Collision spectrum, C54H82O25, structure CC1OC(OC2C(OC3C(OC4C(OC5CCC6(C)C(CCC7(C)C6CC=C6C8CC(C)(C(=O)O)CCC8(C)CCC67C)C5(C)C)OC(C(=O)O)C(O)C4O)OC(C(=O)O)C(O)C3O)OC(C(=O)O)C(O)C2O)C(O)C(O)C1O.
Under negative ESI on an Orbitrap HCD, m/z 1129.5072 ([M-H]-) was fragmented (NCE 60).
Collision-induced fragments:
m/z (Th),norm. int.,Annotation
72.9928,100,C2HO3-
71.0135,59,C3H3O2-
85.0292,56,C4H5O2-
113.0241,50,C5H5O3-
99.0085,26,C4H3O3-
89.0241,12,C3H5O3-
133.0139,12,C4H5O5-
59.0135,10,C2H3O2-
87.0084,9,C3H3O3-
95.0135,9,C5H3O2-
101.0241,8,C4H5O3-
75.0084,8,C2H3O3-
83.0135,8,C4H3O2-
73.0291,8,C3H5O2-
115.0034,7,C4H3O4-
103.0398,4,C4H7O3-
112.0165,2,
321.0808,2,C12H17O10-
97.0291,2,C5H5O2-
